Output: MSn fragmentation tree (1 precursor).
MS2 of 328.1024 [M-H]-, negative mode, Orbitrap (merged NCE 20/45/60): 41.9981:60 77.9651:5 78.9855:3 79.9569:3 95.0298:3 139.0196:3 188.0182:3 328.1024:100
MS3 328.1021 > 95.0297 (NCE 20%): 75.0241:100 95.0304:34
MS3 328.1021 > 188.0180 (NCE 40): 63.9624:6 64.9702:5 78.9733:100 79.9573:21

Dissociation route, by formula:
C15H19FNO4S- -(C9H15NO4S)-> C6H4F-
C15H19FNO4S- -(C5H13FO3)-> C10H6NOS-
Proposed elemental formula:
C15H20FNO4S
SMILES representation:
C1COCC(CCC(=O)NS(=O)(=O)Cc2cccc(F)c2)C1
